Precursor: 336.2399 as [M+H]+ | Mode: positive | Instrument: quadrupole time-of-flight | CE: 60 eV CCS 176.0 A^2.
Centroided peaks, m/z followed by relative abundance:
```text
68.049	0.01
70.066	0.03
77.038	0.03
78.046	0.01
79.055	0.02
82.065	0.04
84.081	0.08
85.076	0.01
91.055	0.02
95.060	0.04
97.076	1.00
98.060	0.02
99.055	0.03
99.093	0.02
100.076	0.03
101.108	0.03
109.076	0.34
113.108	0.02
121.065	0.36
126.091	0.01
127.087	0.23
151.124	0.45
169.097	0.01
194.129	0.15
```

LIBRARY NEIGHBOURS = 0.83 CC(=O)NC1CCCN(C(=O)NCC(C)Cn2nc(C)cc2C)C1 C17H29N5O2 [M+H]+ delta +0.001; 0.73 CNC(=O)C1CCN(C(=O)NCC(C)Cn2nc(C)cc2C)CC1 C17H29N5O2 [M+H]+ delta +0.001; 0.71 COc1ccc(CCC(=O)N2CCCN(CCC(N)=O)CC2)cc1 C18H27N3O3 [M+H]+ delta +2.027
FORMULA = C17H29N5O2
FRAGMENTS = 194.129 C10H16N3O+, 151.124 C9H15N2+, 127.087 C6H11N2O+, 109.076 C6H9N2+, 97.076 C5H9N2+, 95.060 C5H7N2+, 84.081 C5H10N+, 82.065 C5H8N+
SMILES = CC(=O)N1CCCN(C(=O)NCC(C)Cn2nc(C)cc2C)CC1
